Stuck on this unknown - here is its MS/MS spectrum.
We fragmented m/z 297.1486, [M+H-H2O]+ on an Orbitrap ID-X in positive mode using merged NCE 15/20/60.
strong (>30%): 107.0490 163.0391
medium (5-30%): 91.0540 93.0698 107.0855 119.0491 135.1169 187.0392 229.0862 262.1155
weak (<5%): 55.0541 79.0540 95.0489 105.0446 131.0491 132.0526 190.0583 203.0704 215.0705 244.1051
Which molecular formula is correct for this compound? C19H22O4. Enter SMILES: CC(C)=CC(O)CC(C)=CCOc1ccc2ccc(=O)oc2c1. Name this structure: Anisocoumarin h. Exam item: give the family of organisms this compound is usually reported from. Rutaceae.
